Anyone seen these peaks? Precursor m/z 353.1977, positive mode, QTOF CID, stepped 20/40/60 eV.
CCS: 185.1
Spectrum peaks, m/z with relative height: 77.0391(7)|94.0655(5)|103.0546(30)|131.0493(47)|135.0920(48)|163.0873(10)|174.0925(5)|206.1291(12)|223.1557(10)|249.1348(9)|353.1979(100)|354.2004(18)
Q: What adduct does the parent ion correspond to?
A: [M+H]+
Q: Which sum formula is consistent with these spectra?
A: C20H24N4O2
Q: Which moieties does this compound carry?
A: amide, lactam, benzene ring, pyrazole
Q: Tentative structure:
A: Cn1ncc2c1CC(C(=O)N1CCNC(=O)CC1c1ccccc1)CC2
Q: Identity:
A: 1-(1-methyl-4,5,6,7-tetrahydro-1H-indazole-6-carbonyl)-7-phenyl-1,4-diazepan-5-one
